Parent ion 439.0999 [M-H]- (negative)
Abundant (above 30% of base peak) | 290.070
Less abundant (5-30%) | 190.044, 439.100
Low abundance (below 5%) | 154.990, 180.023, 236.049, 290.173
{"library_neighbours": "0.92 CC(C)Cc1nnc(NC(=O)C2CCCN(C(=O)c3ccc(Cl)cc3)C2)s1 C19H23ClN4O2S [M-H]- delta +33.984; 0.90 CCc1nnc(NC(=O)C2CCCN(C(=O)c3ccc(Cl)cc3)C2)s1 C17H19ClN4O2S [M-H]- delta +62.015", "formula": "C22H21ClN4O2S", "fragments": "190.044 C9H8N3S-, 180.023 C9H7ClNO-", "smiles": "C(=O)(c1ccc(Cl)cc1)N1CCCC(C(=O)Nc2nnc(Cc3ccccc3)s2)C1", "instrument": "Bruker timsTOF Pro 2", "collision_energy": "40 eV", "ccs": "210.0"}
